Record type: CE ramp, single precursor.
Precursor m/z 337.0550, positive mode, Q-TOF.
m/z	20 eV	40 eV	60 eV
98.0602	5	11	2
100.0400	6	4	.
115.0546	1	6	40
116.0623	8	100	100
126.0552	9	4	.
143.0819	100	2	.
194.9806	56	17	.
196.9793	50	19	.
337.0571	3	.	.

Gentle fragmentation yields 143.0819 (C6H11N2O2+) as the main ion, while stronger fragmentation makes 116.0623 (C9H8+) the main ion.
ADDUCT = [M+H]+
FRAGMENTS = 194.9806 C9H8Br+; 143.0819 C6H11N2O2+; 116.0623 C9H8+; 115.0546 C9H7+; 98.0602 C5H8NO+
FORMULA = C15H17BrN2O2
SMILES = CN1CC(C(=O)NC2CCc3c(Br)cccc32)CC1=O
